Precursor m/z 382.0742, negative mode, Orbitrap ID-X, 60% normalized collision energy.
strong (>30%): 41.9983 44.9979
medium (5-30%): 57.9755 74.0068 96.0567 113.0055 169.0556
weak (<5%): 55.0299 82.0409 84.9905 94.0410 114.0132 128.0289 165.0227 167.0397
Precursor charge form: [M+HCOO]-. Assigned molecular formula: C14H16ClN5OS. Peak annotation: 169.0556 C6H9N4S-, 96.0567 C4H6N3-, 41.9983 CNO-. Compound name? 1-[(4-Chlorophenyl)methyl]-3-[1-(5-methyl-1,3,4-thiadiazol-2-yl)azetidin-3-yl]urea. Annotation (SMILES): Cc1nnc(N2CC(NC(=O)NCc3ccc(Cl)cc3)C2)s1.
